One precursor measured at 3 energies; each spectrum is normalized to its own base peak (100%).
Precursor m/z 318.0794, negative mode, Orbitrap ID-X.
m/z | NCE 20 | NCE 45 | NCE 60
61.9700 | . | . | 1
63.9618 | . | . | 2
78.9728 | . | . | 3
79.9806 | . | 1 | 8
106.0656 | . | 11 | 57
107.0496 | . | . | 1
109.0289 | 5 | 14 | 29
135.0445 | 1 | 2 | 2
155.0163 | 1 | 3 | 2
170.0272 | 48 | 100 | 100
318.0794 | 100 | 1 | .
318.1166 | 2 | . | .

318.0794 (C16H16NO4S-) dominates at low energy and 170.0272 (C7H8NO2S-) at high energy.
ADDUCT	[M-H]-
FRAGMENTS	170.0272 C7H8NO2S-; 109.0289 C6H5O2-; 106.0656 C7H8N-
FORMULA	C16H17NO4S
SMILES	Cc1ccc(S(=O)(=O)NCC2COc3ccccc3O2)cc1
